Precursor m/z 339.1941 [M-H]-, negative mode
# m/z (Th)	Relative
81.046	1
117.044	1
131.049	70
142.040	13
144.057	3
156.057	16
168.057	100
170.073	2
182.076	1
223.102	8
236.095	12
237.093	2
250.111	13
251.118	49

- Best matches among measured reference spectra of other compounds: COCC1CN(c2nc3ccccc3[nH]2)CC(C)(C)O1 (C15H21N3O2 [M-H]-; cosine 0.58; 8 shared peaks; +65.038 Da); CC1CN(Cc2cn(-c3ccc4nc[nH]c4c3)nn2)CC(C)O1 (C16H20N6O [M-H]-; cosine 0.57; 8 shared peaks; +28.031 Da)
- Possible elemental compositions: C18H24N6O (+0.6 ppm), C18H32N2S2 (+2.0 ppm), C13H30FN4O3P (-7.6 ppm), C17H31F3OS (-10.0 ppm); 34 CHNOPSFCl formulas within 10 ppm
- Identify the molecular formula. C18H24N6O
- Assign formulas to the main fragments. 250.111 C14H12N5-; 236.095 C13H10N5-; 168.057 C10H6N3-; 156.057 C9H6N3-; 144.057 C8H6N3-
- Which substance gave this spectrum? N-{[(2S,3S)-4-ethyl-3-(1-methyl-1H-pyrazol-5-yl)morpholin-2-yl]methyl}-1H-1,3-benzodiazol-2-amine
- Proposed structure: CCN1CCOC(CNc2nc3ccccc3[nH]2)C1c1ccnn1C
- Instrument: Bruker timsTOF Pro 2
- Energy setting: 40 eV
- Collision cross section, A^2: 182.2
